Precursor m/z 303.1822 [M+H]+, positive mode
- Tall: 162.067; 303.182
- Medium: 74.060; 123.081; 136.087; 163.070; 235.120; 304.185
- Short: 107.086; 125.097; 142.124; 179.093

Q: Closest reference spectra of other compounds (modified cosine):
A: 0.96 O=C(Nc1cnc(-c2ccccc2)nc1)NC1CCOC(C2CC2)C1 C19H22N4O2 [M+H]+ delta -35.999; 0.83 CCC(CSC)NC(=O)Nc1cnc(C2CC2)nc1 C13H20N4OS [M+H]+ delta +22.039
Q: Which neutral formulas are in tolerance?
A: C11H25F3N4S (-0.9 ppm), C16H22N4O2 (+2.1 ppm), C15H26O6 (+6.6 ppm), C9H19FN10O (+7.2 ppm); 16 CHNOPSFCl formulas within 10 ppm
Q: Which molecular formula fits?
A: C16H22N4O2
Q: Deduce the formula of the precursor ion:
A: C16H23N4O2+
Q: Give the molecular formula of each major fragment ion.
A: 235.120 C11H15N4O2+, 179.093 C8H11N4O+, 162.067 C8H8N3O+, 136.087 C7H10N3+, 125.097 C8H13O+, 123.081 C8H11O+, 107.086 C8H11+, 74.060 C3H8NO+
Q: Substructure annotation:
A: urea, pyrimidine
Q: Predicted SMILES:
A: O=C(Nc1cnc(C2CC2)nc1)NC1CCOC(C2CC2)C1
Q: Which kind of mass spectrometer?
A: Bruker timsTOF Pro 2
Q: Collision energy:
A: 20 eV
Q: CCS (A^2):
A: 185.6
